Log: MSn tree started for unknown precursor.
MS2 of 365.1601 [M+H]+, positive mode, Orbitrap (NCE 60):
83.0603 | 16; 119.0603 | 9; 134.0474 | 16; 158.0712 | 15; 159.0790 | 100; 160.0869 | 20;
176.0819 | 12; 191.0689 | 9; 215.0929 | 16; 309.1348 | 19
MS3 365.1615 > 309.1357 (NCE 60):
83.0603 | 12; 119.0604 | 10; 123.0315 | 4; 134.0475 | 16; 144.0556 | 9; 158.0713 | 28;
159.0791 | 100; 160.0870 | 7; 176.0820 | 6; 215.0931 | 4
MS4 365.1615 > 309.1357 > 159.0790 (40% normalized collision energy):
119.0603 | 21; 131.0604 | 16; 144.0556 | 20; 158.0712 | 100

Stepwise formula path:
C20H21N4O3+ -(C3H4O)-> C17H17N4O2+ -(C8H8NO2)-> C9H9N3+
Formula	C20H20N4O3
Smiles	Cc1nccn1-c1ccnc(C(=O)NCCc2ccc3c(c2)OCCO3)c1
